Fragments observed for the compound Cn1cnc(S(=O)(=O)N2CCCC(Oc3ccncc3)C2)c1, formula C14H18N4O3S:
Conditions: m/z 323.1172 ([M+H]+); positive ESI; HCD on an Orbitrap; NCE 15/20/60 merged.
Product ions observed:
42.0337  6 [C2H4N+]
67.0539  3 [C5H7+]
68.0491  4 [C4H6N+]
82.0648  5 [C5H8N+]
83.0726  11 [C5H9N+]
86.0056  2 [C3H4NS+]
113.0165  6
131.0274  4
163.0169  40
174.0332  5 [C5H8N3O2S+]
228.0802  100 [C9H14N3O2S+]
323.1177  4 [C14H19N4O3S+]
